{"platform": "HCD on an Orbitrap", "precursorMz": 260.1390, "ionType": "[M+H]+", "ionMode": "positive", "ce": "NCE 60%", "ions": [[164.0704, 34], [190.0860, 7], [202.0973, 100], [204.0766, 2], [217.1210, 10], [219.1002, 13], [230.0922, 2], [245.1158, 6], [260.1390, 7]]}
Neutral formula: C14H17N3O2. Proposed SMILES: COc1cc(OC)cc(-c2nnc3n2CCCC3)c1.
